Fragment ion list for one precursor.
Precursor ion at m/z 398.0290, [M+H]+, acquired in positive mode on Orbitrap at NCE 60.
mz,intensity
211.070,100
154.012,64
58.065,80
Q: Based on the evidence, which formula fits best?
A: C17H14Cl2FN3OS
Q: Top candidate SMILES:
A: CC1CN(C(=O)Nc2ccc(Cl)c(Cl)c2)C(=Nc2ccc(F)cc2)S1
Q: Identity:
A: JR-AB2-011
